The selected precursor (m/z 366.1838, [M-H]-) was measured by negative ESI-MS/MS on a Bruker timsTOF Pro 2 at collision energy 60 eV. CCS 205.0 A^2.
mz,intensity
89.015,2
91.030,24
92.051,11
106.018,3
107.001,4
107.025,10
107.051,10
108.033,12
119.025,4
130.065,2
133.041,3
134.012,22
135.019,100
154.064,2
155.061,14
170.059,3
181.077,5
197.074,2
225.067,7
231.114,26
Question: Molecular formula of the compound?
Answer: C21H25N3O3
Question: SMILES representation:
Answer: Cc1ccc(Oc2ccc(NC(=O)N3CCC(C4CCOC4)C3)cn2)cc1
